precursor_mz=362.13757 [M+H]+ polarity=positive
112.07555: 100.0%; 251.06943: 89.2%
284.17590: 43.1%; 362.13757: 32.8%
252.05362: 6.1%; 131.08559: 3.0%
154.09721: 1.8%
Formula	C17H20ClN5O2
Precursor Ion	C17H21ClN5O2+
Fragments	252.05362 C11H11ClN3O2+; 251.06943 C11H12ClN4O+; 112.07555 C6H10NO+
Smiles	C1C(=O)N(C)CCC1NC(=O)c1nc(-n2nc(C)cc2C)ccc1Cl
Instrument	Orbitrap ID-X
Collision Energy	NCE 20%
